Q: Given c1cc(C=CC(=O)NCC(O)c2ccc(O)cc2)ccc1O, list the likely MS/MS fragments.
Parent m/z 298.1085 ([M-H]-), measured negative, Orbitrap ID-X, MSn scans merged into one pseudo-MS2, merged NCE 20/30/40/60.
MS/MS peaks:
# + (below 5%)
89.0396 [C7H5-], 93.0345 [C6H5O-]
# ++ (5-30%)
133.0532 [C8H7NO-], 134.0610 [C8H8NO-], 160.0401 [C9H6NO2-]
# +++ (above 30% of base peak)
117.0345 [C8H5O-], 119.0501 [C8H7O-], 145.0293 [C9H5O2-], 280.0963 [C17H14NO3-]
